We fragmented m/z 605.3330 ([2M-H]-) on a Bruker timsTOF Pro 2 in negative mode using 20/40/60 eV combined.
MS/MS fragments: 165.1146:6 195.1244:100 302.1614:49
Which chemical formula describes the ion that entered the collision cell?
C30H41N10O4-
MolecularFormula:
C15H21N5O2
What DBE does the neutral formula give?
8
Predicted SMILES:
Cc1n[nH]c(C2CCOC2CN(C)C(=O)c2cc[nH]c2C)n1
Library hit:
N,2-dimethyl-N-{[(2S,3S)-3-(3-methyl-1H-1,2,4-triazol-5-yl)oxolan-2-yl]methyl}-1H-pyrrole-3-carboxamide
